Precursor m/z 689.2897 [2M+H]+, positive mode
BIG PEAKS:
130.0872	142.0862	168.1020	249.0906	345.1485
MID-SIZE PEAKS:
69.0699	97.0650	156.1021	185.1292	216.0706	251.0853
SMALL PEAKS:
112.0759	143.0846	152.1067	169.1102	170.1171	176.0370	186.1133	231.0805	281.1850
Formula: C15H24N2O5S
Fragments: 249.0906 C9H17N2O4S+; 152.1067 C9H14NO+; 130.0872 C6H12NO2+; 97.0650 C6H9O+; 69.0699 C5H9+
Smiles: O=C(O)C1CCCN(S(=O)(=O)C2CN(C(=O)C3CCCC3)C2)C1
Name: (3R)-1-[(1-cyclopentanecarbonylazetidin-3-yl)sulfonyl]piperidine-3-carboxylic acid
Instrument: Bruker timsTOF Pro 2
Collision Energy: 60 eV
Ccs: 255.9
